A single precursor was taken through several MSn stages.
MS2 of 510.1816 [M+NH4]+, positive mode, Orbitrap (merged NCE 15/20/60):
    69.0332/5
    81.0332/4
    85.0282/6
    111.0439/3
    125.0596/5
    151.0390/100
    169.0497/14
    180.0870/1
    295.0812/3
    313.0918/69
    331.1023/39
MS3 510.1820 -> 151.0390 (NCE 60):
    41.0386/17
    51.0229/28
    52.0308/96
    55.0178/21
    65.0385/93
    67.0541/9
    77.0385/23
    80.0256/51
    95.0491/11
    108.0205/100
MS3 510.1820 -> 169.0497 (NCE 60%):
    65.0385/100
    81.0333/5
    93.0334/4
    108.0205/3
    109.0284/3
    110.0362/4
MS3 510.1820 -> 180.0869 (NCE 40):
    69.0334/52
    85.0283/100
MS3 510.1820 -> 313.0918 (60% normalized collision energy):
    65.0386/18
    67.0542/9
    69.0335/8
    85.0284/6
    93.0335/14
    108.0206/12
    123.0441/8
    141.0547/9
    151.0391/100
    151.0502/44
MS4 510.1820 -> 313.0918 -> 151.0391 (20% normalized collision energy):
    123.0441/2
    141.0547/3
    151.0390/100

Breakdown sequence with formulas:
C20H32NO14+ -(C12H25NO11)-> C8H7O3+
C20H32NO14+ -(C12H23NO10)-> C8H9O4+
C20H32NO14+ -(C6H15NO6)-> C14H17O8+ -(C6H10O5)-> C8H7O3+
FORMULA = C20H28O14
NAME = 6-O-Vanilloylsucrose
SMILES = OCC1OC(CO)(OC2OC(COC(=O)c3ccc(O)c(OC)c3)C(O)C(O)C2O)C(O)C1O
